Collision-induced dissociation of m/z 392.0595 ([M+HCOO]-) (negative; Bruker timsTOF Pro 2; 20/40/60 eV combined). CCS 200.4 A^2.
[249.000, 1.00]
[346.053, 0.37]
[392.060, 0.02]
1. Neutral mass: 347.0604
2. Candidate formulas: C13H7F6N5 (+2.1 ppm), C9H18FN3O6S2 (-2.3 ppm), C14H16Cl2FN3O2 (+2.7 ppm), C14H19Cl2N3OS (-3.7 ppm); 102 CHNOPSFCl formulas within 10 ppm
3. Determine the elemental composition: C14H16Cl2FN3O2
4. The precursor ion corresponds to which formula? C15H17Cl2FN3O4-
5. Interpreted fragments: 346.053 C14H15Cl2FN3O2-; 249.000 C9H8Cl2FN2O-
6. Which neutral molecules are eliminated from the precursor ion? CH2O2 (formic acid from the adduct) to 346.053
7. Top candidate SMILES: CC(NC(=O)NC1CC(=O)N(C)C1)c1cc(F)c(Cl)cc1Cl
